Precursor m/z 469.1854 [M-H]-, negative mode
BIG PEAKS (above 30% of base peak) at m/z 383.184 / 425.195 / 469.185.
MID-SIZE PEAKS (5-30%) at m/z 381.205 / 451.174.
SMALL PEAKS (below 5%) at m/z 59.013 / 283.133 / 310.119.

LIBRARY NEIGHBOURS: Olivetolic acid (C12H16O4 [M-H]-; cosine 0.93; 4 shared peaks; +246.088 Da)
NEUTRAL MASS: 470.1941
FORMULA: C26H30O8
CLASS: Depsides and depsidones
GROUPS: carboxylic acid; lactone; ketone; phenol; benzene ring
SMILES: CCCCCC(=O)Cc1cc(O)cc2c1C(=O)Oc1cc(O)c(C(=O)O)c(CCCCC)c1O2
NAME: Physodic acid
MAIN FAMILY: Parmeliaceae
INSTRUMENT: Orbitrap ID-X
COLLISION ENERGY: NCE 20%
